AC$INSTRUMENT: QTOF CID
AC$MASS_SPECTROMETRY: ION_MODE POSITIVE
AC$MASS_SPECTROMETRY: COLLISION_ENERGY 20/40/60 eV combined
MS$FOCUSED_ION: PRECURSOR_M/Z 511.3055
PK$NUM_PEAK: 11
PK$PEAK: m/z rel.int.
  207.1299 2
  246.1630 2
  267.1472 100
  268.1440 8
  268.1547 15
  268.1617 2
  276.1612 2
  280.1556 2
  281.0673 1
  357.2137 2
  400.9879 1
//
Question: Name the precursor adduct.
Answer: [2M+Na]+
Question: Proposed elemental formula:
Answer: C15H20N2O
Question: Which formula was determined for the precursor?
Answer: C30H40N4NaO2+
